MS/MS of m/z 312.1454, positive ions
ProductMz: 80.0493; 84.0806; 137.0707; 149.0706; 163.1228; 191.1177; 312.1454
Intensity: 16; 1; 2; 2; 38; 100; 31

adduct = [M+H]+
formula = C16H17N5O2
fragments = 191.1177 C11H15N2O+; 163.1228 C10H15N2+; 80.0493 C5H6N+
smiles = N#Cc1nccnc1OC1CCCN(C(=O)Cn2cccc2)C1
instrument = Orbitrap ID-X
collision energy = 20% (normalized)
